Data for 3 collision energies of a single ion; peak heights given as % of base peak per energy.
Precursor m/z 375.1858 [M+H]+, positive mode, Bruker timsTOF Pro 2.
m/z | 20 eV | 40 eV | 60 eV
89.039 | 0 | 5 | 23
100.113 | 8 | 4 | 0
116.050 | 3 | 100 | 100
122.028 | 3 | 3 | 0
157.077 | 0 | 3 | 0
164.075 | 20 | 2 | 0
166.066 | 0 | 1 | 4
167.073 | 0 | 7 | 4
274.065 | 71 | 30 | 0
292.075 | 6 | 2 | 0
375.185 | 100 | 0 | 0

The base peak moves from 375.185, C19H27N4O2S+, at the lowest energy to 116.050, C8H6N+, at the highest.
{"fragments": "274.065 C13H12N3O2S+; 164.075 C6H14NO2S+; 116.050 C8H6N+; 89.039 C7H5+", "formula": "C19H26N4O2S", "smiles": "CCCN(CCC)S(=O)(=O)c1c(C)nn(Cc2ccccc2C#N)c1C"}
